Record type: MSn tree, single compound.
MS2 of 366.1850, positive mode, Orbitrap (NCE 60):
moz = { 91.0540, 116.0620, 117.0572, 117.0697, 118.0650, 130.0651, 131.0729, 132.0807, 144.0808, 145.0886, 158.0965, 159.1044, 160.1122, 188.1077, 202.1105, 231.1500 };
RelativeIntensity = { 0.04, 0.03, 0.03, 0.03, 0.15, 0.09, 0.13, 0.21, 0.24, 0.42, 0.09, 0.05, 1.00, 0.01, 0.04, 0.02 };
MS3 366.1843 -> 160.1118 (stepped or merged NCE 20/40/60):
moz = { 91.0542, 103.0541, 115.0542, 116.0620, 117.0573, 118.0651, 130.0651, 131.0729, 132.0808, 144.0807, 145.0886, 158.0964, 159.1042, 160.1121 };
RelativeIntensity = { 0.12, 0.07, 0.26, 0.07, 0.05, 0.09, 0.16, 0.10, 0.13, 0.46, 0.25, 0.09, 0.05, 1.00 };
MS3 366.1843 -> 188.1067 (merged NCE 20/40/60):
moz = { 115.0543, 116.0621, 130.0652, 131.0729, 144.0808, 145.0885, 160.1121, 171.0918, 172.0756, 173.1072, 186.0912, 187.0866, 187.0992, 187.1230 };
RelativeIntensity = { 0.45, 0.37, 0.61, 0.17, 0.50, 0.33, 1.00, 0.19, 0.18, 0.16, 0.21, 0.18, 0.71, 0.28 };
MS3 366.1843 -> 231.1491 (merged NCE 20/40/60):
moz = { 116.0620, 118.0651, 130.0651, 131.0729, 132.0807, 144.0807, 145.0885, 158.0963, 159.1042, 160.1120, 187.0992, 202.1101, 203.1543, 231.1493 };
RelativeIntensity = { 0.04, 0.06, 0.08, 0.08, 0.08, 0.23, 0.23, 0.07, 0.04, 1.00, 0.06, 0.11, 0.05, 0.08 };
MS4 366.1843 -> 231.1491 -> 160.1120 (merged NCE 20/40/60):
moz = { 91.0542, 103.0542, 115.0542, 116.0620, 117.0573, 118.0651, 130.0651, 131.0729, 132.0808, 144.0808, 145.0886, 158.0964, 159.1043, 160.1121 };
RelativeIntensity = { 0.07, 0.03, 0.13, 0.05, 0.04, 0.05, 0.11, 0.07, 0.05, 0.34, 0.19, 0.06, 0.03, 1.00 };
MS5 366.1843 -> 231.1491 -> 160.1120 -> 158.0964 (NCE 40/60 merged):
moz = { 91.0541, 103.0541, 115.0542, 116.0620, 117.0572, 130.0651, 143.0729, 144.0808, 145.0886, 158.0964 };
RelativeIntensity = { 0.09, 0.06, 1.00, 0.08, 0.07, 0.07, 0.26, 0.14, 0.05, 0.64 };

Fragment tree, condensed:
C18H28N3O3S+ -(C7H14N2O3S)-> C11H14N+
C18H28N3O3S+ -(C6H14N2O2S)-> C12H14NO+
C18H28N3O3S+ -(C4H9NO2S)-> C14H19N2O+ -(C3H5NO)-> C11H14N+ -(H2)-> C11H12N+
How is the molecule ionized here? [M+H]+
Suggest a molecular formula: C18H27N3O3S
Annotation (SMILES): C(CNC(=O)C1(c2ccc(N(C)C)cc2)CC1)N1CCS(=O)(=O)CC1
